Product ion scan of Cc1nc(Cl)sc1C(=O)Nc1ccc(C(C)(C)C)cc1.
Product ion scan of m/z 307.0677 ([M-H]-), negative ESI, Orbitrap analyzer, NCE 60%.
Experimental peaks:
ms2 <- data.frame(mz = c(70.9954, 131.9672, 182.9780),
  intensity = c(100, 96, 6))
